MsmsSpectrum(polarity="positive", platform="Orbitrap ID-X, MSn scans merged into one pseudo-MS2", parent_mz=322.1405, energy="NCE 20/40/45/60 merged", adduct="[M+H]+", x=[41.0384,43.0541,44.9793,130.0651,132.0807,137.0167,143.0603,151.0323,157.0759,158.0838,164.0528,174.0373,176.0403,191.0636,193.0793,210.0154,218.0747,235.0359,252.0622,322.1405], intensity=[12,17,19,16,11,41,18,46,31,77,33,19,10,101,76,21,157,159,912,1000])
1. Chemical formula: C16H23N3S2
2. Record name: 2-(isopentylsulfanyl)-7-methyl-5,6,7,8-tetrahydro[1]benzothieno[2,3-d]pyrimidin-4-ylamine
3. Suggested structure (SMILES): CC(C)CCSc1nc(N)c2c3c(sc2n1)CC(C)CC3
